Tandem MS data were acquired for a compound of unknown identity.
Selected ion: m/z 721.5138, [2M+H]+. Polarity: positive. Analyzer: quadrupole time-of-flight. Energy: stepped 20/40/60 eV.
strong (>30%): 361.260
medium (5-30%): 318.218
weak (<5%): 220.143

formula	C20H32N4O2
smiles	C1CC(CN2CCN(C(=O)c3cc(C4CCCCC4)n[nH]3)CC2)CCO1
name	1-(3-cyclohexyl-1H-pyrazole-5-carbonyl)-4-[(oxan-4-yl)methyl]piperazine
